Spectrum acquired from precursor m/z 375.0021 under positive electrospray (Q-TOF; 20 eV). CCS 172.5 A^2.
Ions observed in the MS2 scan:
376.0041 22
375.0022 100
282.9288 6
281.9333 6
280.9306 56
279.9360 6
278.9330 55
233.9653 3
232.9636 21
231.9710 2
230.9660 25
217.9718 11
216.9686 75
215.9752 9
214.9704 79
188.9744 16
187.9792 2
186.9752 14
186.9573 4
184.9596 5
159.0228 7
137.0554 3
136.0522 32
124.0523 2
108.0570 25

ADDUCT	[M+H]+
NEUTRAL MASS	373.9936
PRECURSOR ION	C13H16BrN2O4S+
FRAGMENTS	278.9330 C8H8BrO4S+; 214.9704 C8H8BrO2+; 136.0522 C8H8O2+
FORMULA	C13H15BrN2O4S
RDBE	7
GROUPS	methoxy; benzene ring; imidazole; aryl bromide
SMILES	CCc1nccn1S(=O)(=O)c1cc(OC)c(Br)cc1OC
NAME	1-(4-bromo-2,5-dimethoxybenzenesulfonyl)-2-ethyl-1H-imidazole
